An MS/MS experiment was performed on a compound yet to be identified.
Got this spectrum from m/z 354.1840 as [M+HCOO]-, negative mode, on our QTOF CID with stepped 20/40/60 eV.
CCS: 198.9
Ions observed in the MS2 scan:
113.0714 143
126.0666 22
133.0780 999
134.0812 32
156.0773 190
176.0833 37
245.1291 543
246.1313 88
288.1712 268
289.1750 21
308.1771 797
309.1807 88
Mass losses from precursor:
CH2O2 (formic acid from the adduct) to 308.1771
Molecular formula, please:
C16H24FN3O2
Count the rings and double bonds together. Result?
6
Canonical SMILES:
Cc1cccc(C(C)CNC(=O)NC(C)C(=O)NCCF)c1
